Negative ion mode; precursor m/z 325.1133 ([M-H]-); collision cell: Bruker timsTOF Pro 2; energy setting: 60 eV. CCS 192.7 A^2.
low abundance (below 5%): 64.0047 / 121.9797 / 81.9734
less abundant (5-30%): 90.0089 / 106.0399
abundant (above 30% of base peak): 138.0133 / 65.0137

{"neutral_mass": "326.1201", "formula": "C17H18N4OS", "fragments": "138.0133 C5H4N3S-", "groups": "nitrile; urea; benzene ring", "smiles": "Cc1ccccc1C1(NC(=O)Nc2snc(C)c2C#N)CCC1"}
